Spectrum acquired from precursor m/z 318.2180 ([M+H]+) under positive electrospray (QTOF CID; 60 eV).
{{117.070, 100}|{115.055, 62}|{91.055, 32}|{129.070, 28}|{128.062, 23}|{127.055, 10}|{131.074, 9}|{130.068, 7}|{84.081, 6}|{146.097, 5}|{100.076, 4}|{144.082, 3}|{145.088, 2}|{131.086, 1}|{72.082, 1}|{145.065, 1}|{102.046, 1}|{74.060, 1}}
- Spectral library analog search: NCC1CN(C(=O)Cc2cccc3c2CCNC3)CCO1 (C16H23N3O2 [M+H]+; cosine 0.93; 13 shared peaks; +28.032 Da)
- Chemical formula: C18H27N3O2
- Precursor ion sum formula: C18H28N3O2+
- If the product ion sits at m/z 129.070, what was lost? C8H19N3O2
- Which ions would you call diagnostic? 100.076 = methylene-morpholinium; 91.055 = benzyl/tropylium
- Structural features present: amide, secondary amine, tertiary amine, benzene ring, morpholine
- Propose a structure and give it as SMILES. CN(C)CC1CN(C(=O)Cc2cccc3c2CCNC3)CCO1
